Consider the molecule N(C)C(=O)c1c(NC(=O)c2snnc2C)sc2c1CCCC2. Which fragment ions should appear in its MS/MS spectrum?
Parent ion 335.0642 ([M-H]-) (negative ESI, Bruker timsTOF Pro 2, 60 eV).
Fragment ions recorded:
[231.0605 20]; [207.0230 18] (C9H7N2O2S-); [203.0284 26] (C10H7N2OS-); [176.0408 37] (C9H8N2S-); [162.0378 18] (C9H8NS-); [150.0022 13] (C7H4NOS-); [137.0428 40] (C8H9S-); [70.9962 100]
